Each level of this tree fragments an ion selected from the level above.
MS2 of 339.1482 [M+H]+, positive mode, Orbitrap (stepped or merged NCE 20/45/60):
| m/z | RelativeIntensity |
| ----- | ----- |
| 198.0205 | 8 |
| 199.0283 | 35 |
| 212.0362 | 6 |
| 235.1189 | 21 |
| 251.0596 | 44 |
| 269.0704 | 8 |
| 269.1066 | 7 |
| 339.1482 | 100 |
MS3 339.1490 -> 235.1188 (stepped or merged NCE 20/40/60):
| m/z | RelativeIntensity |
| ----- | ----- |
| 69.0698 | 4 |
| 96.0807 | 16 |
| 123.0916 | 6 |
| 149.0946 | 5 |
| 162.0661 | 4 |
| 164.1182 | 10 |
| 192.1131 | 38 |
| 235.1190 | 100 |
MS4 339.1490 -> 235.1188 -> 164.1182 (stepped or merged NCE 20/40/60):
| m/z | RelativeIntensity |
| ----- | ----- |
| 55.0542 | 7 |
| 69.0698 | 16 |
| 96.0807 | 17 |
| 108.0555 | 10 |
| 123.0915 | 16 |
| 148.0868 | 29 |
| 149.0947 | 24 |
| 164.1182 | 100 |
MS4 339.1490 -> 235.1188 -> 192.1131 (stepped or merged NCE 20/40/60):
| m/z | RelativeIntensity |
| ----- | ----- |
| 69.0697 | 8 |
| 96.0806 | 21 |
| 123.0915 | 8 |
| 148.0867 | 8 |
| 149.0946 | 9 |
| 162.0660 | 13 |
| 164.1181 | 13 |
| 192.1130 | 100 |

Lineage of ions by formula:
C15H23N4O3S+ -(C4H8OS)-> C11H15N4O2+ -(CHNO)-> C10H14N3O+
Neutral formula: C15H22N4O3S. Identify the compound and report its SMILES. CC(=O)C(C)Sc1nc2c(c(=O)[nH]c(=O)n2C)n1CCC(C)C.
